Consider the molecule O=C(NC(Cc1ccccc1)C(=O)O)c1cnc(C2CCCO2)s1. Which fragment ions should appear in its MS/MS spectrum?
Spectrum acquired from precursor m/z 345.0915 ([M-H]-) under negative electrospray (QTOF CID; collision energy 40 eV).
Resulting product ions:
- mass=84.9994; I=2
- mass=91.0560; I=47
- mass=103.0551; I=9
- mass=111.9857; I=6
- mass=112.9944; I=21
- mass=130.0322; I=5
- mass=146.0620; I=17
- mass=147.0442; I=9
- mass=153.0210; I=2
- mass=154.0342; I=100
- mass=204.0471; I=3
- mass=210.0471; I=12
- mass=210.0512; I=2
- mass=210.0569; I=2
- mass=267.1125; I=7
